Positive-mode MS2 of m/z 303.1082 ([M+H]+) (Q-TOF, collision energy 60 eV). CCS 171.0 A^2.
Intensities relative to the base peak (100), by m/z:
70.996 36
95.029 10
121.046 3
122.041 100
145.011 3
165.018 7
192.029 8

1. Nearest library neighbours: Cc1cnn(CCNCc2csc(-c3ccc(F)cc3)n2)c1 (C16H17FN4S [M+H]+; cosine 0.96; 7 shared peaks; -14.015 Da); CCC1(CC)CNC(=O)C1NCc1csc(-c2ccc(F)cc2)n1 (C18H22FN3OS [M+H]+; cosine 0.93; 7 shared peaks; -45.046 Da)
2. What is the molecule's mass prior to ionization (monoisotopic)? 302.1001
3. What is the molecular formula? C15H15FN4S
4. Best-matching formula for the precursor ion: C15H16FN4S+
5. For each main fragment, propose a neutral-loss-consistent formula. 192.029 C10H7FNS+; 95.029 C6H4F+
6. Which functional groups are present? secondary amine, benzene ring, pyrazole, thiazole, aryl fluoride
7. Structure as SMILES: Fc1ccc(-c2nc(CNCCn3cccn3)cs2)cc1
